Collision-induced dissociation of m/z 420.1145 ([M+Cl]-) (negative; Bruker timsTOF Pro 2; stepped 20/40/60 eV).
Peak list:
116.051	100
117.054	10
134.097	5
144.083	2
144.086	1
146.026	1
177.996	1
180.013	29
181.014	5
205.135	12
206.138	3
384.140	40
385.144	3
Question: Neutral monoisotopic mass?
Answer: 385.1460
Question: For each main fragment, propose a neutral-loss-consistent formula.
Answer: 384.140 C20H22N3O3S-, 205.135 C12H17N2O-, 180.013 C8H6NO2S-, 134.097 C9H12N-, 116.051 C8H6N-
Question: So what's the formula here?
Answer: C20H23N3O3S
Question: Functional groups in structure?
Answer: amide, nitrile, sulfonamide, benzene ring
Question: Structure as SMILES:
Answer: Cc1cc(C)c(NC(=O)CN(C)S(=O)(=O)Cc2ccc(C#N)cc2)c(C)c1
